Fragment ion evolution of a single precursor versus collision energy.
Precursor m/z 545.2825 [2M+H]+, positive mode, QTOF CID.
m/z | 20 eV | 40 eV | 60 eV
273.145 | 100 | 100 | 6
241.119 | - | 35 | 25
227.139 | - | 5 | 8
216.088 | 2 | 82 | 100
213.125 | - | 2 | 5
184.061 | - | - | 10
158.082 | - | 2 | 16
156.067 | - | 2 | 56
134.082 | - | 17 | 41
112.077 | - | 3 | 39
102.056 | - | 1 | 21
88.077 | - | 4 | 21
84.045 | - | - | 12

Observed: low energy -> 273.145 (C12H21N2O5+) base peak; high energy -> 216.088 (C9H14NO5+) base peak.
{"fragments": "273.145 C12H21N2O5+; 241.119 C11H17N2O4+; 216.088 C9H14NO5+; 158.082 C7H12NO3+; 156.067 C7H10NO3+; 134.082 C5H12NO3+; 112.077 C6H10NO+; 102.056 C4H8NO2+", "formula": "C12H20N2O5", "smiles": "CCN1CC(C(=O)N(CCOC)CC(=O)O)CC1=O"}
